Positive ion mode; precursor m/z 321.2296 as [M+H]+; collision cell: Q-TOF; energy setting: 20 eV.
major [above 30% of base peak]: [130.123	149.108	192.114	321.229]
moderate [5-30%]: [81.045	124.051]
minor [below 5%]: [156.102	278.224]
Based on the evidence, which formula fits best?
C17H28N4O2
Please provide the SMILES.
CCC1(C)CN(C(=O)NCc2ccn(C3CCCC3)n2)CCO1
